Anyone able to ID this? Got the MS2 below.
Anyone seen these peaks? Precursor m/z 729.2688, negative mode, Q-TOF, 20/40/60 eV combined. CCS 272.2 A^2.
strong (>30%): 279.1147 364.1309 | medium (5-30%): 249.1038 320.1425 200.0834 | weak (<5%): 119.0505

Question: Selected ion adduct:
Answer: [2M-H]-
Question: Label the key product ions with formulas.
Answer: 364.1309 C20H18N3O4-; 200.0834 C11H10N3O-
Question: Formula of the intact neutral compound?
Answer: C20H19N3O4
Question: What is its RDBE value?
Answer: 13
Question: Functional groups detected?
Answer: carboxylic acid; amide; methoxy; benzene ring; pyrazole
Question: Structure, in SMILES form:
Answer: COc1ccc(CNC(=O)c2ccc(-n3nccc3C)cc2)cc1C(=O)O
Question: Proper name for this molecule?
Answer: 2-methoxy-5-({[4-(5-methyl-1H-pyrazol-1-yl)phenyl]formamido}methyl)benzoic acid
